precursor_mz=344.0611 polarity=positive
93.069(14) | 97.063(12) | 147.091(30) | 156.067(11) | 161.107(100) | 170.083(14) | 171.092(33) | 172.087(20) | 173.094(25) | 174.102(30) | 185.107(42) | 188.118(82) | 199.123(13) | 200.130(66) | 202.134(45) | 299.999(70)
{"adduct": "[M+H]+", "formula": "C13H18IN3", "fragments": "299.999 C10H11IN3+, 202.134 C12H16N3+, 200.130 C13H16N2+, 188.118 C11H14N3+, 185.107 C12H13N2+", "smiles": "c1c(C)nc2c(I)c(C)nn2c1C(CC)CC", "instrument": "Orbitrap ID-X", "collision_energy": "60% (normalized)"}
